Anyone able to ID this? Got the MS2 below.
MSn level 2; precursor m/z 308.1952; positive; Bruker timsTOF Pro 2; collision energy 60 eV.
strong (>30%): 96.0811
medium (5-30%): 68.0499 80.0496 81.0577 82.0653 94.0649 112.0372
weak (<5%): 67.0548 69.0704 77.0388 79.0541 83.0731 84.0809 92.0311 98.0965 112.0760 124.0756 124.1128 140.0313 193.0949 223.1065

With [M+H]+ as the ion type, we get M = 308.1952 - 1.0073 = 307.1879.
Elemental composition C14H24F3N3O (+2.5 ppm, RDBE 3), picked from 15 formulas within 10 ppm.
Fragment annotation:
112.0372 C3H5F3N+, loss of C11H20N2O
96.0811 C6H10N+, loss of C8H15F3N2O
94.0649 C6H8N+, loss of C8H17F3N2O
82.0653 C5H8N+, loss of C9H17F3N2O
81.0577 C5H7N+, loss of C9H18F3N2O
80.0496 C5H6N+, loss of C9H19F3N2O
68.0499 C4H6N+, loss of C10H19F3N2O
Substructures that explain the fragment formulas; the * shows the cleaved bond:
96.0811 *CN1CCCCC1
94.0649 *CC1CCCN1C*
82.0653 *N1CCCCC1
68.0499 *C1CCCN1*
Solution: 2-{2-[(piperidin-1-yl)methyl]pyrrolidin-1-yl}-N-(2,2,2-trifluoroethyl)acetamide (C14H24F3N3O), SMILES O=C(CN1CCCC1CN1CCCCC1)NCC(F)(F)F.
